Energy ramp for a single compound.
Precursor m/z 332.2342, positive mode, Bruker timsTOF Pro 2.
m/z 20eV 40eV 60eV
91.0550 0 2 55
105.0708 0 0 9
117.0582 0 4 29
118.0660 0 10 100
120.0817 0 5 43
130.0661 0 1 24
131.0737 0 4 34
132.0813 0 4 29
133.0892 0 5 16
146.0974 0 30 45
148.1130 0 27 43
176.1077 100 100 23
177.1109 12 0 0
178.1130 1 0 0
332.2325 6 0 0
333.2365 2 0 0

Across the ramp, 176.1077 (C11H14NO+) is the base peak at the low end and 118.0660 (C8H8N+) at the high end.
{"adduct": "[M+H]+", "fragments": "176.1077 C11H14NO+; 148.1130 C10H14N+; 146.0974 C10H12N+; 133.0892 C9H11N+; 132.0813 C9H10N+; 131.0737 C9H9N+; 130.0661 C9H8N+; 120.0817 C8H10N+", "formula": "C19H29N3O2", "smiles": "c1ccc(N2CCOCC2)c(CNCC2CN(C3CC3)CCO2)c1"}
